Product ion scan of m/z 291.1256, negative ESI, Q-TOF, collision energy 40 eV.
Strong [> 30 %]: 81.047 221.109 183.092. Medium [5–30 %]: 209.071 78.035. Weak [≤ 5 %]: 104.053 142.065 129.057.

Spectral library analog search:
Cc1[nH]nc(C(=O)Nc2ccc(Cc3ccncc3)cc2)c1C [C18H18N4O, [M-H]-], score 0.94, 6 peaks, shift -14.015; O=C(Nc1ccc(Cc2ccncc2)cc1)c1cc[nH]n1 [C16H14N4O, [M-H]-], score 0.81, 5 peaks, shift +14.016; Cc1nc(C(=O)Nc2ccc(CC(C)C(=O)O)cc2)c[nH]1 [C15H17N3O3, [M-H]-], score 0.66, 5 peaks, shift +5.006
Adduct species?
[M-H]-
Neutral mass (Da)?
292.1324
Formulas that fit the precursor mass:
C11H21ClF4N2 (-0.2 ppm), C17H16N4O (+1.6 ppm), C6H19ClF2N8O (-3.3 ppm), C13H22ClFN2O2 (-8.6 ppm); 24 CHNOPSFCl formulas within 10 ppm
What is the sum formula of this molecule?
C17H16N4O
Top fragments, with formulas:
209.071 C13H9N2O-, 183.092 C12H11N2-, 81.047 C4H5N2-, 78.035 C5H4N-
Which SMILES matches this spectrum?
Cc1c[nH]nc1C(=O)Nc1ccc(Cc2ccncc2)cc1
